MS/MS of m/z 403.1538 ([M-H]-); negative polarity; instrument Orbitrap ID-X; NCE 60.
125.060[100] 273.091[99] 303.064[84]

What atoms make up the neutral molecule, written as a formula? C25H24O5. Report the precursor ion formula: C25H23O5-. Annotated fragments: 303.064 C19H11O4-, 273.091 C19H13O2-. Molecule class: Phenylpropanoids and polyketides > Neoflavonoids > Prenylated neoflavonoids. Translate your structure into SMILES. CCC(C)C(=O)c1c2c(c3oc(=O)cc(-c4ccccc4)c3c1O)C=CC(C)(C)O2. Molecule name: MAB5. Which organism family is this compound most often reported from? Calophyllaceae.
